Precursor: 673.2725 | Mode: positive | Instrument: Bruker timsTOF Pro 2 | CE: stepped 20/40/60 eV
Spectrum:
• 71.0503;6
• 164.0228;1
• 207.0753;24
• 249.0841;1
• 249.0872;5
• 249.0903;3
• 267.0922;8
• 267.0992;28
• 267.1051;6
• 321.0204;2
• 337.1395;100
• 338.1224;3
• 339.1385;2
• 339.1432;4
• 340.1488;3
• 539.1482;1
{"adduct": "[2M+H]+", "formula": "C16H20N2O6", "fragments": "337.1395 C16H21N2O6+; 267.0992 C12H15N2O5+; 207.0753 C10H11N2O3+", "smiles": "O=C(O)CC1COCCN1C(=O)c1ccnc(OC2CCOC2)c1"}
